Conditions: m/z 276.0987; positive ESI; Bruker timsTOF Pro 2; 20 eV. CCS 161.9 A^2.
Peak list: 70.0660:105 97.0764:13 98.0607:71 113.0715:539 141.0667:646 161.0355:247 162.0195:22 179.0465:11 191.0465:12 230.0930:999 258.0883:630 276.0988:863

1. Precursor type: [M+H]+
2. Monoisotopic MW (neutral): 275.0906
3. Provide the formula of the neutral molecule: C13H13N3O4
4. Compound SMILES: O=C(NC1CCCNC1=O)c1cc(-c2ccco2)on1
